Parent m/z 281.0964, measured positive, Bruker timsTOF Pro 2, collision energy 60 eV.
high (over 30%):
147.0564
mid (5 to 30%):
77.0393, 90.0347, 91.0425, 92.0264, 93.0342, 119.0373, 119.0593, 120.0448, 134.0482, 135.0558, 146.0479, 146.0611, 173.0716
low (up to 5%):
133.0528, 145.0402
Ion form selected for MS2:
[M+H]+
Calc. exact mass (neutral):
280.0882
What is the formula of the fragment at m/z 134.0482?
C7H6N2O+
Determine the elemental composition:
C13H16N2O3S
Output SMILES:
CC1CCN(c2nc3ccccc3o2)CCS1(=O)=O
